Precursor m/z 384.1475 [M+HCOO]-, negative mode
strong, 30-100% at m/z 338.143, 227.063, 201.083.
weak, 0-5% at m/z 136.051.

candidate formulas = C18H18FN5O (-0.7 ppm), C17H25NO4S (-3.3 ppm), C20H21NO4 (+6.6 ppm), C18H21N5S (-7.3 ppm); 41 CHNOPSFCl formulas within 10 ppm
formula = C18H18FN5O
fragments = 338.143 C18H17FN5O-; 227.063 C13H8FN2O-; 201.083 C12H10FN2-
smiles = Cc1nn(C)cc1NC(=O)NC(c1cccc(F)c1)c1ccccn1
instrument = Bruker timsTOF Pro 2
collision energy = 20 eV
ccs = 197.6
